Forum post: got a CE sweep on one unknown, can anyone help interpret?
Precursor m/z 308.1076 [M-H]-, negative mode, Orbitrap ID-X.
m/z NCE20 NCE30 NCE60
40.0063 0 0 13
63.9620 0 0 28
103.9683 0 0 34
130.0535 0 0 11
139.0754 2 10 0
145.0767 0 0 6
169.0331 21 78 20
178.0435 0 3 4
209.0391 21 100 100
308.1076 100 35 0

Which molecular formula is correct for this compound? C14H19N3O3S. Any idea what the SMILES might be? CCc1ccccc1S(=O)(=O)Nc1nnc(C(C)(C)C)o1.
